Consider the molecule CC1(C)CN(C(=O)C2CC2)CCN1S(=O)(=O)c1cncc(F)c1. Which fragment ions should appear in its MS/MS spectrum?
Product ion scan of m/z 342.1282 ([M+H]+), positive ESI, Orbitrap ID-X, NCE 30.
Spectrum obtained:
[69.033,100%] C4H5O+
[166.123,5%] C10H16NO+
[274.102,54%] C11H17FN3O2S+
[300.108,4%]
[342.127,5%] C15H21FN3O3S+
